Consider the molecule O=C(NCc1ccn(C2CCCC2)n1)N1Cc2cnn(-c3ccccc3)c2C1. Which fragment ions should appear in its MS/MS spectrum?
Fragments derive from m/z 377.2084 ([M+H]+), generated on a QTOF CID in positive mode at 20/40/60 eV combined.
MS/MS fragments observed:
TALL: 81.045 149.108 186.103 377.209. MEDIUM: 157.076 159.092 169.077 192.114. SHORT: 83.061 115.055 124.051 130.066 142.066 212.082 334.203.
CCS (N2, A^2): 199.4
